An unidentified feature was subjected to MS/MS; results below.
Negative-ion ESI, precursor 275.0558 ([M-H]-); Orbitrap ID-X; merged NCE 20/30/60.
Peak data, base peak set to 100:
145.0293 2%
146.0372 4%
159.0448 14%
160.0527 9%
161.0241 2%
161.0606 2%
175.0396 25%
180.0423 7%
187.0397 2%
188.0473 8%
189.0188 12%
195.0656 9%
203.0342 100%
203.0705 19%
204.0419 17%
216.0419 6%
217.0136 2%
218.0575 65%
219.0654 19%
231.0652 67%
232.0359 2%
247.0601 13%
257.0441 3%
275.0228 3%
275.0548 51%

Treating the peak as [M-H]- leaves a neutral of 275.0558 + 1.0073 = 276.0631 Da.
22 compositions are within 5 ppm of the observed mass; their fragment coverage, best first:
C12H14F2O3S -0.3 ppm, 100%
C14H12O6 -1.1 ppm, 99%
C6H14ClFN4O5 -2.2 ppm, 91%
Coverage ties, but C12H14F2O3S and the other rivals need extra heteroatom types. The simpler C14H12O6 is right (-1.1 ppm; RDBE 9).
Reading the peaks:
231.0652 C13H11O4-, loss of carbon dioxide (CO2)
218.0575 C12H10O4-, loss of C2HO2
203.0705 C12H11O3-, loss of C2O3
203.0342 C11H7O4-, loss of C3H4O2
175.0396 C10H7O3-, loss of C4H4O3
On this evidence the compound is Talaroflavone (C14H12O6), SMILES COc1cc(O)c2c(c1)C1(OC2=O)C(C)=CC(=O)C1O.
Molecule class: Organoheterocyclic compounds > Benzofurans > Benzofuranones
Exam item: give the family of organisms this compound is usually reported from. Pleosporaceae
